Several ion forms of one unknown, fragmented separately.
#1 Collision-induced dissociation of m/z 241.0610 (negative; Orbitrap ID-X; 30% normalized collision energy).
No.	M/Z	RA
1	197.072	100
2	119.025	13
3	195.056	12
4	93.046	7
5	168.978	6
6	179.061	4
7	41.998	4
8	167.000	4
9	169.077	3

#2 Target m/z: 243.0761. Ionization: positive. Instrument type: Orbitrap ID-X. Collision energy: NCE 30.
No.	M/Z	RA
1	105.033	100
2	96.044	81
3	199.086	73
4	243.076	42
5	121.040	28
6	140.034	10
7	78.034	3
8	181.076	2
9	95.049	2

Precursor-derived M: 242.0683 from 241.0610 as [M-H]-; 242.0688 from 243.0761 as [M+H]+.
{"formula": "C13H10N2O3", "fragments": "from the [M-H]- precursor, 197.072 C12H9N2O-, 195.056 C12H7N2O-, 179.061 C12H7N2-, 119.025 C6H3N2O-, 93.046 C5H5N2-", "smiles": "O=C(Nc1cnccc1C(=O)O)c1ccccc1"}
